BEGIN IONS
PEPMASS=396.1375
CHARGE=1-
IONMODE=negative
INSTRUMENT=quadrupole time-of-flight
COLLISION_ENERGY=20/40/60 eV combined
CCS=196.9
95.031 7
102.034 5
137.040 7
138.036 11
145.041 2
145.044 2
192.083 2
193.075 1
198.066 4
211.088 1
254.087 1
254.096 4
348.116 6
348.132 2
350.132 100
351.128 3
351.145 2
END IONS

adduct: [M+HCOO]-
precursor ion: C21H19FN3O4-
fragments: 350.132 C20H17FN3O2-; 198.066 C11H8N3O-; 138.036 C7H5FNO-; 102.034 C7H4N-; 95.031 C6H4F-
neutral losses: CH2O2 (formic acid from the adduct) to 350.132
formula: C20H18FN3O2
smiles: N#Cc1cccc(C(=O)N2CCC(NC(=O)c3ccc(F)cc3)CC2)c1
name: N-[1-(3-cyanobenzoyl)piperidin-4-yl]-4-fluorobenzamide
